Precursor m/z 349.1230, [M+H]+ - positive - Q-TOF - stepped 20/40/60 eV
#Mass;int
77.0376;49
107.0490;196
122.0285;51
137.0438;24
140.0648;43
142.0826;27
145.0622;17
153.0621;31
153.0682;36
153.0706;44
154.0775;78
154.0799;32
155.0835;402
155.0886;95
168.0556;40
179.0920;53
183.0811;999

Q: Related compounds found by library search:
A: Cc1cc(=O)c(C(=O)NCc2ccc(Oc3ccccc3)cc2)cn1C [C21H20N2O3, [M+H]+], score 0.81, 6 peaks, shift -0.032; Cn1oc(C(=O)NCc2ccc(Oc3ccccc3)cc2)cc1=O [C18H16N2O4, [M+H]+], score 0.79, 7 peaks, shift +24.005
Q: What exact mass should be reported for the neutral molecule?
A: 348.1144
Q: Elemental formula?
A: C17H20N2O4S
Q: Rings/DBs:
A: 9
Q: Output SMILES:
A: CN(CC(=O)NCc1ccc(Oc2ccccc2)cc1)S(C)(=O)=O
